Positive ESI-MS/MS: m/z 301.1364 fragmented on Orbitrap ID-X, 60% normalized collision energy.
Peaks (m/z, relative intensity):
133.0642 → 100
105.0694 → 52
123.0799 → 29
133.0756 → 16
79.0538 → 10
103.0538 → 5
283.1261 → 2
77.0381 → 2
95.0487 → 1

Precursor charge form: [M+H]+
Neutral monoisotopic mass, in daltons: 300.1296
Determine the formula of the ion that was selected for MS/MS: C17H21N2OS+
Main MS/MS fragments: 133.0642 C9H9O+; 105.0694 C8H9+; 103.0538 C8H7+
Assign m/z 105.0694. C8H9+
Neutral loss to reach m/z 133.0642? C8H12N2S
Assigned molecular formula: C17H20N2OS
Total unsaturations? 9
Which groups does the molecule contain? amide, benzene ring, thiazole
Top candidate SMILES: O=C(Nc1nc2c(s1)CC(C)CC2)c1cc(C)cc(C)c1
Give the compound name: 3,5-dimethyl-N-(6-methyl-4,5,6,7-tetrahydro-1,3-benzothiazol-2-yl)benzamide
